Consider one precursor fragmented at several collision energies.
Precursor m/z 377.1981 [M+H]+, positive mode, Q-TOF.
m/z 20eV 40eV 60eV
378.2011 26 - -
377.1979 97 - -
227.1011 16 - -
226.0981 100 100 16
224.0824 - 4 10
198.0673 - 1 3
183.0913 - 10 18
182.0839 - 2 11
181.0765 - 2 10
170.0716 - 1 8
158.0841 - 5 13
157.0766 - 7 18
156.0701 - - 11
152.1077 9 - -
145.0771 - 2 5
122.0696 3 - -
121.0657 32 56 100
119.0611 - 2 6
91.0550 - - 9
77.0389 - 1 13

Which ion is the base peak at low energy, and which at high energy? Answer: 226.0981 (C13H12N3O+) and 121.0657 (C8H9O+), respectively.
{"fragments": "226.0981 C13H12N3O+; 224.0824 C13H10N3O+; 183.0913 C12H11N2+; 182.0839 C12H10N2+; 181.0765 C12H9N2+; 158.0841 C10H10N2+; 157.0766 C10H9N2+; 156.0701 C10H8N2+", "formula": "C22H24N4O2", "smiles": "COc1ccc(CN(C)C(=O)Nc2c3c(nn2-c2ccccc2)CCC3)cc1"}
